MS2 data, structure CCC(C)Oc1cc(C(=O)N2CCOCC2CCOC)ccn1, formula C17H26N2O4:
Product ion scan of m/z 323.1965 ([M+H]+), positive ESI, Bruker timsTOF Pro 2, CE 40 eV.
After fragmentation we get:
94.029 15 C5H4NO+
122.024 100 C6H4NO2+
163.051 2 C8H7N2O2+
165.066 4 C8H9N2O2+
189.066 9 C10H9N2O2+
207.077 28 C10H11N2O3+
235.108 16 C12H15N2O3+
